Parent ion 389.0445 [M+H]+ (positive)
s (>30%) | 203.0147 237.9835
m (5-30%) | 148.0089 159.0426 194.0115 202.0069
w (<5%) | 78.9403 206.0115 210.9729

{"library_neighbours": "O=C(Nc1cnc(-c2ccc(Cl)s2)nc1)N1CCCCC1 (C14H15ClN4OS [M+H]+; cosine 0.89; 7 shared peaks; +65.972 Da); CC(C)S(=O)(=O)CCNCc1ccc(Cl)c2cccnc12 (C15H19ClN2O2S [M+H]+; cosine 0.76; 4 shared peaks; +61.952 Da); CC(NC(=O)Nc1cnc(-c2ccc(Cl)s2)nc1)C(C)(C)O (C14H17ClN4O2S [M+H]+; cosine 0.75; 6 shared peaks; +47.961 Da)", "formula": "C15H12ClF3N4OS", "fragments": "237.9835 C9H5ClN3OS+, 202.0069 C9H4N3OS+", "groups": "urea, piperidine, pyrrolidine, thiophene, pyrimidine, trifluoromethyl, aryl chloride", "smiles": "O=C(Nc1cnc(-c2ccc(Cl)s2)nc1)N1CC2CC2(C(F)(F)F)C1", "instrument": "Orbitrap ID-X", "collision_energy": "NCE 60"}
